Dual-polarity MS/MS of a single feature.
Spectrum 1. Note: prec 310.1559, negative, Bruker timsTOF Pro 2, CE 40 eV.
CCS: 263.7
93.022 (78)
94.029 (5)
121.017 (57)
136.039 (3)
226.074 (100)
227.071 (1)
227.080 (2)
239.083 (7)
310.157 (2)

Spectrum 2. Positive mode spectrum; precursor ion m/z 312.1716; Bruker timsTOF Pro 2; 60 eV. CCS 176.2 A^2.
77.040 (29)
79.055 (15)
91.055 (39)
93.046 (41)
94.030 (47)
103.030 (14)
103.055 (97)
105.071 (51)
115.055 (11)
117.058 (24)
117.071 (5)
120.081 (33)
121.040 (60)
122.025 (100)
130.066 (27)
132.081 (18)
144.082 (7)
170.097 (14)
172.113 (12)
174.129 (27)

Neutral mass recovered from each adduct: 311.1632 from 310.1559 as [M-H]-; 311.1643 from 312.1716 as [M+H]+.
Composition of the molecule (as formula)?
C18H21N3O2
For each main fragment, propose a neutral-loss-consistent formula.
from the [M+H]+ precursor, 122.025 C6H4NO2+, 121.040 C6H5N2O+, 105.071 C8H9+, 103.055 C8H7+, 94.030 C5H4NO+
Translate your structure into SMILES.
O=C(NC(CN1CCCC1)c1ccccc1)c1cccnc1O
